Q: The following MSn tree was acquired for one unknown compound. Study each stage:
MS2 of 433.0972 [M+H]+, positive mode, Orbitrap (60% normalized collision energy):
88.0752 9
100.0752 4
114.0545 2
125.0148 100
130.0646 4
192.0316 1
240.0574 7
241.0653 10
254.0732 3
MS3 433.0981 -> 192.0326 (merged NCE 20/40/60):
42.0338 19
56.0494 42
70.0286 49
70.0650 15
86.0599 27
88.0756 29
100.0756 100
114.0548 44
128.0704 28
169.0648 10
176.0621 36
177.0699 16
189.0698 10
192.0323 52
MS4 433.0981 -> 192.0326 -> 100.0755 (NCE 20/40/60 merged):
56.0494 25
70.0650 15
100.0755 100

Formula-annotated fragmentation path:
C21H22ClN2O4S+ -(C15H12ClN)-> C6H10NO4S+ -(CO3S)-> C5H10NO+
1. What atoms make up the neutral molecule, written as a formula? C21H21ClN2O4S
2. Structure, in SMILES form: O=C(CS(=O)(=O)c1cn(Cc2ccc(Cl)cc2)c2ccccc12)N1CCOCC1
